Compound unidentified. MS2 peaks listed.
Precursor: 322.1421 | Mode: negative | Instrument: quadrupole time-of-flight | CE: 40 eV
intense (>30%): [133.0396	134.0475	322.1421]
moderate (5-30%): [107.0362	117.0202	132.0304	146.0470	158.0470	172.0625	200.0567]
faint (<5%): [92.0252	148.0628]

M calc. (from [M-H]-): 322.1421 + 1.0073 = 323.1494 Da
Elemental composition C16H17N7O (-0.3 ppm, RDBE 12), picked from 35 formulas within 10 ppm.
Annotated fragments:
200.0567 C9H6N5O-, loss of C7H10N2
172.0625 C8H6N5-, loss of C8H10N2O
158.0470 C7H4N5-, loss of C9H12N2O
148.0628 C6H6N5-, loss of C10H10N2O
146.0470 C6H4N5-, loss of C10H12N2O
134.0475 C5H4N5-, loss of C11H12N2O; deprotonated adenine
133.0396 C7H5N2O-, loss of C9H11N5
132.0304 C5H2N5-, loss of C11H14N2O
117.0202 C5HN4-, loss of C11H15N3O
Candidate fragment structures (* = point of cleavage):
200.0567 *C(=O)CC(*)CNc1ncnc2nc[nH]c12
172.0625 *CC(*)CNc1ncnc2nc[nH]c12
158.0470 *C(*)CNc1ncnc2nc[nH]c12
148.0628 *CNc1ncnc2nc[nH]c12
The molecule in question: (4S,5R)-1-methyl-4-{[(7H-purin-6-yl)amino]methyl}-5-(pyridin-3-yl)pyrrolidin-2-one (C16H17N7O), SMILES CN1C(=O)CC(CNc2ncnc3nc[nH]c23)C1c1cccnc1.
Chiral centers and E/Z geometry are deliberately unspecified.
